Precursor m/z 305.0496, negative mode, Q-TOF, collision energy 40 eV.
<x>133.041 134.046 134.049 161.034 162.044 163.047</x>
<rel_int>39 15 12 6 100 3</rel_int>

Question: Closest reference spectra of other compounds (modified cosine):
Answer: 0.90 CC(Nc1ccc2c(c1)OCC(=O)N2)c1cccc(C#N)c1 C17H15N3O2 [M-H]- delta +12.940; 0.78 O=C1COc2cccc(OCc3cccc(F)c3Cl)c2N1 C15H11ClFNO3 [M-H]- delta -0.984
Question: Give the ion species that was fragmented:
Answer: [M-H]-
Question: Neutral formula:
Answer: C15H12ClFN2O2
Question: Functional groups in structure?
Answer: lactam, aniline nitrogen, benzene ring, aryl fluoride, aryl chloride
Question: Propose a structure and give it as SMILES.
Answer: O=C1COc2cc(NCc3ccc(F)c(Cl)c3)ccc2N1
Question: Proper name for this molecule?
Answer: 7-{[(3-chloro-4-fluorophenyl)methyl]amino}-3,4-dihydro-2H-1,4-benzoxazin-3-one
